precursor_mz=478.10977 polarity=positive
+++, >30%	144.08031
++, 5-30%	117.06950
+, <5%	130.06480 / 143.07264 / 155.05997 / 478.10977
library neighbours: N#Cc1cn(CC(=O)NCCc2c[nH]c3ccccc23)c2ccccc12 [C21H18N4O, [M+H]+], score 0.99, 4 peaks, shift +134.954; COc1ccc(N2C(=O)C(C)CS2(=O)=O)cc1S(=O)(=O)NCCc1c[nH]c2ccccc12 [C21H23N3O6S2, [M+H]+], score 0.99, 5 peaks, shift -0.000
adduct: [M+H]+
neutral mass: 477.1028
formula: C21H23N3O6S2
precursor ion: C21H24N3O6S2+
rdbe: 12
smiles: CCOc1ccc(N2C(=O)CCS2(=O)=O)cc1S(=O)(=O)NCCc1c[nH]c2ccccc12
instrument: Orbitrap ID-X
collision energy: stepped or merged NCE 15/20/60
